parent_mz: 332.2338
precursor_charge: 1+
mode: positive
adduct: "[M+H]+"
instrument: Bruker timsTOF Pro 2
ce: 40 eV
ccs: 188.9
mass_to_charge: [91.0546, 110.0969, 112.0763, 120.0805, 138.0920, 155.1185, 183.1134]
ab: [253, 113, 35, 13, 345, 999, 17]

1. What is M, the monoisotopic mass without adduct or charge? 331.2260
2. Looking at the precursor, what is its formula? C19H30N3O2+
3. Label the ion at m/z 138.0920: C8H12NO+
4. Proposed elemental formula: C19H29N3O2
5. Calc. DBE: 7
6. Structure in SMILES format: CCCC(NC(=O)C(C)N1CCC(C(N)=O)CC1)c1ccccc1
7. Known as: 1-{1-[(1-phenylbutyl)carbamoyl]ethyl}piperidine-4-carboxamide
